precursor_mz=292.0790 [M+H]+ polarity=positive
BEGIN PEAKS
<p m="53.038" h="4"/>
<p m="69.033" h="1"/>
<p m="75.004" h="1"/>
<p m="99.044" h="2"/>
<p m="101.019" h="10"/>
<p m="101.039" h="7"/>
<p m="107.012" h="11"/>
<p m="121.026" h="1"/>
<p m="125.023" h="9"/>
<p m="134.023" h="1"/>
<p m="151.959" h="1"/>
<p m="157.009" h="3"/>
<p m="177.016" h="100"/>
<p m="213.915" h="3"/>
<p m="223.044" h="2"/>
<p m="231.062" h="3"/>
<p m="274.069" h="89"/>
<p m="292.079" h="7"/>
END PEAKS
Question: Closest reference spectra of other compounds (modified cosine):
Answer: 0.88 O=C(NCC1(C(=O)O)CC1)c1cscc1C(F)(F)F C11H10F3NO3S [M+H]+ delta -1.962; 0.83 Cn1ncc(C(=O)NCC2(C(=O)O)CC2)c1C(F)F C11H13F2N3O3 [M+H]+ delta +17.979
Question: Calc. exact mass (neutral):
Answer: 291.0718
Question: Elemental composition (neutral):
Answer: C12H12F3NO4
Question: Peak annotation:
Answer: 274.069 C12H11F3NO3+; 177.016 C7H4F3O2+; 125.023 C6H5O3+; 107.012 C6H3O2+; 101.019 C5H3F2+; 53.038 C4H5+
Question: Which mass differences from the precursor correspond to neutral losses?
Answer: H2O (water) to 274.069
Question: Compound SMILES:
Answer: Cc1occ(C(F)(F)F)c1C(=O)NCC1(C(=O)O)CC1
Question: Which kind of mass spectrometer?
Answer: Orbitrap ID-X
Question: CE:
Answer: stepped or merged NCE 15/20/60
